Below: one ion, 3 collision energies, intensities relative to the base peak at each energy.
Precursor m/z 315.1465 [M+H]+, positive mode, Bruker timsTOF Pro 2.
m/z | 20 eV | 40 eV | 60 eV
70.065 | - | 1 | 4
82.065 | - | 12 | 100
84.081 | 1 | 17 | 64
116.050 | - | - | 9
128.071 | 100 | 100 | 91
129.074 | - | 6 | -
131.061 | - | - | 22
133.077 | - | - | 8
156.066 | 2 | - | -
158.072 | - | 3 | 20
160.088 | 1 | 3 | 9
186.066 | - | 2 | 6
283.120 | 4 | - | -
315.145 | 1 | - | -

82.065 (C5H8N+) becomes the base peak at high energy, while 128.071 (C6H10NO2+) holds that role at low energy.
Fragments: 158.072 C9H8N3+, 128.071 C6H10NO2+, 84.081 C5H10N+, 82.065 C5H8N+
Formula: C16H18N4O3
Smiles: COC(=O)N1CCCC1C(=O)Nc1ccc(-c2cc[nH]n2)cc1
